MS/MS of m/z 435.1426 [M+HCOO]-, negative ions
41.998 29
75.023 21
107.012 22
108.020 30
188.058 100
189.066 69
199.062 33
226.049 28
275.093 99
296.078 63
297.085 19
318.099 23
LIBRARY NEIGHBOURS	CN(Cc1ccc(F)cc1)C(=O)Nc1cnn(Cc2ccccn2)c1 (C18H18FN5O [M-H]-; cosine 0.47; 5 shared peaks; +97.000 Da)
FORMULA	C20H18N6O3
FRAGMENTS	296.078 C14H10N5O3-; 189.066 C10H9N2O2-; 108.020 C4H2N3O-; 107.012 C4HN3O-; 75.023 C6H3-; 41.998 CNO-
DIAGNOSTIC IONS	41.998 = cyanate
SMILES	CCn1c(=O)[nH]c2cc(C(=O)Nc3cnn(Cc4cccnc4)c3)ccc2c1=O
INSTRUMENT	Orbitrap ID-X
COLLISION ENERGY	60% (normalized)
